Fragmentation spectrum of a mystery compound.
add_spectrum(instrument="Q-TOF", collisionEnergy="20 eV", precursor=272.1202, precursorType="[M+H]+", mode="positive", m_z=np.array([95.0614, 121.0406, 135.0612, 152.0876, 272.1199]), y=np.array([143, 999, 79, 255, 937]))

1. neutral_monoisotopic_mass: 271.1121
2. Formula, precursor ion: C15H15FN3O+
3. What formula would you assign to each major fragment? 152.0876 C9H11FN+, 135.0612 C9H8F+, 121.0406 C6H5N2O+
4. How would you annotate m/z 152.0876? C9H11FN+
5. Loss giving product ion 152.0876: C6H4N2O
6. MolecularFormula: C15H14FN3O
7. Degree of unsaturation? 10
8. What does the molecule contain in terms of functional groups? urea; benzene ring; pyridine; aryl fluoride
9. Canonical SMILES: O=C(Nc1cccnc1)NC1(c2ccccc2F)CC1
